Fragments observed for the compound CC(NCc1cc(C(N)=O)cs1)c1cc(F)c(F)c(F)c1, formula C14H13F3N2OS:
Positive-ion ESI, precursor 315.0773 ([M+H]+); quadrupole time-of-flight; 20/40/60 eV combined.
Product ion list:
85.0097 123
97.0099 92
113.0058 360
119.0278 44
119.0307 47
140.0173 999
157.0440 82
159.0431 74
